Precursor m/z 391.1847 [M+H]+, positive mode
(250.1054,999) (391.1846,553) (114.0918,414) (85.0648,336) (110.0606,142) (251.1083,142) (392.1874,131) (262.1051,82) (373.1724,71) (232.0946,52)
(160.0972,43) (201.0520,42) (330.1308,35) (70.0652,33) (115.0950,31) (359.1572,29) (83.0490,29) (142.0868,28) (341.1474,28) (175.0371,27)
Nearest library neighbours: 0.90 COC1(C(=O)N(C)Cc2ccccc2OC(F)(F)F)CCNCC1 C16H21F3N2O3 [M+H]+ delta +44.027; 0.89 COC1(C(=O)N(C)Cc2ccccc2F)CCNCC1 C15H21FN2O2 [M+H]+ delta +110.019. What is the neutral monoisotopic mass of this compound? 390.1766. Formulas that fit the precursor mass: C13H31N2O9P (+1.8 ppm), C18H25F3N2O4 (+2.0 ppm), C15H32ClFN2O4S (+4.8 ppm), C17H33Cl2FO4 (+8.8 ppm); 102 CHNOPSFCl formulas within 10 ppm. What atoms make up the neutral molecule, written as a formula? C18H25F3N2O4. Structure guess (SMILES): COC1(C(=O)N(C)CC(O)COc2ccc(C(F)(F)F)cc2)CCNCC1. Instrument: Bruker timsTOF Pro 2. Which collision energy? stepped 20/40/60 eV. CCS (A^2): 194.2.
